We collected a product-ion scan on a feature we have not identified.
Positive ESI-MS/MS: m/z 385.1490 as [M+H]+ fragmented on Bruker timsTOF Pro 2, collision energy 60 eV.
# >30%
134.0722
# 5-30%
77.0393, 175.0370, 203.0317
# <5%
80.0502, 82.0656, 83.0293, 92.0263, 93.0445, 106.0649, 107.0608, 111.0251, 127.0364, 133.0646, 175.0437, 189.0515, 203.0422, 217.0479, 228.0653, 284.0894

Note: [M+H]+ assumed; M = 385.1490 - 1.0073 = 384.1417 Da.
For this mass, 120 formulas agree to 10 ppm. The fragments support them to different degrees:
C12H17FN10O4 -0.3 ppm, 98%
C18H23F2N2O3P +0.7 ppm, 98%
C13H21N8O4P -1.6 ppm, 97%
C17H19F3N4O3 +2.1 ppm, 100%
C15H16N10O3 +2.7 ppm, 96%
Fragment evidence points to C17H19F3N4O3; deviation +2.1 ppm, 9 rings plus double bonds.
Taking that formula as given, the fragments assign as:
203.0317 C9H6F3O2+, loss of C8H14N4O
175.0370 C8H6F3O+, loss of C9H14N4O2
107.0608 C6H7N2+, loss of C11H13F3N2O3
93.0445 C5H5N2+, loss of C12H15F3N2O3
Putative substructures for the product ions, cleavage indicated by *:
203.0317 *C(=O)c1cccc(OCC(F)(F)F)c1
175.0370 *c1cccc(OCC(F)(F)F)c1
Conclusion: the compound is COCc1nc2n(n1)CC(NC(=O)c1cccc(OCC(F)(F)F)c1)CC2, formula C17H19F3N4O3.
